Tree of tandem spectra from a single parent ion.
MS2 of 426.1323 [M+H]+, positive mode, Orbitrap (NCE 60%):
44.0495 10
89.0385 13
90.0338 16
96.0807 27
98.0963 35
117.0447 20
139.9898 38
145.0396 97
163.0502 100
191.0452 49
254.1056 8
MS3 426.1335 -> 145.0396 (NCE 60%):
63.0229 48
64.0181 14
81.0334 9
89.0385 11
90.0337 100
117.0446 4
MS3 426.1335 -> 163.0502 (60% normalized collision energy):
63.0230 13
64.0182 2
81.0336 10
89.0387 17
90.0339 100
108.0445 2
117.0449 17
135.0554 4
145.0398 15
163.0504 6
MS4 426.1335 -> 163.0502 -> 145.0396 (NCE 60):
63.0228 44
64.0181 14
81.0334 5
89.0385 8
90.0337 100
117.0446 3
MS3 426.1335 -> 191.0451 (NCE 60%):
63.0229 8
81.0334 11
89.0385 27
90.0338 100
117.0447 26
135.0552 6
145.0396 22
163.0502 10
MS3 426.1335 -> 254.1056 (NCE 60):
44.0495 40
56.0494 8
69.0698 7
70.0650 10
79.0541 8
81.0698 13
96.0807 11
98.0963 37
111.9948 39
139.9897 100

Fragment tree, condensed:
C21H21ClN5O3+ -(C13H16ClN3O2)-> C8H5N2O+
C21H21ClN5O3+ -(C9H4N2O2)-> C12H17ClN3O+
Formula: C21H20ClN5O3
Smiles: O=C(NCC1CCCN(C(=O)c2n[nH]c3ccccc3c2=O)C1)c1ccncc1Cl
